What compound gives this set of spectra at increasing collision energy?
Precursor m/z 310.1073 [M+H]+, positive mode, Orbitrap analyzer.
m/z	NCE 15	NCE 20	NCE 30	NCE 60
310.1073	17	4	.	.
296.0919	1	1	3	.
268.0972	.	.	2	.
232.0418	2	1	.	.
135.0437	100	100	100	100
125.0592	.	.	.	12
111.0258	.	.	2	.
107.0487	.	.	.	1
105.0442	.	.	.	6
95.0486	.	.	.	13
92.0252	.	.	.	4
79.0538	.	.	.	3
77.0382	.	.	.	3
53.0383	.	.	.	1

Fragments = 135.0437 C8H7O2+; 125.0592 C7H9O2+; 95.0486 C6H7O+
Formula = C18H15NO4
Smiles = COc1ccc(C(=O)Oc2cc(=O)n(C)c3ccccc23)cc1
